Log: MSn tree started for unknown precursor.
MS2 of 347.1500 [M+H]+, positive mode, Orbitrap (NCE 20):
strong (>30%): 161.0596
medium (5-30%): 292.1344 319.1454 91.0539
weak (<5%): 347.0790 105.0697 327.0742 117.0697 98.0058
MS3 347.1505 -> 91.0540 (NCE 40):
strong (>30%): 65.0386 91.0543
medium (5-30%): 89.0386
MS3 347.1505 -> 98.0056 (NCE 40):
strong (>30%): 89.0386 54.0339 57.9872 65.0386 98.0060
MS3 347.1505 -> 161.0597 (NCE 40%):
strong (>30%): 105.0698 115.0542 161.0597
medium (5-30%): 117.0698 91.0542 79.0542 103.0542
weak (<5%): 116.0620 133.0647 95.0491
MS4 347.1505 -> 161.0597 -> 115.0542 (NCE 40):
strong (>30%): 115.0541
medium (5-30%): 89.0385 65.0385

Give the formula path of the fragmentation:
C20H19N4O2+ -(C13H12N4O2)-> C7H7+
C20H19N4O2+ -(C10H10N4)-> C10H9O2+ -(CH2O2)-> C9H7+
formula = C20H18N4O2
smiles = Cc1ccc2c(Cn3nnnc3CCc3ccccc3)cc(=O)oc2c1
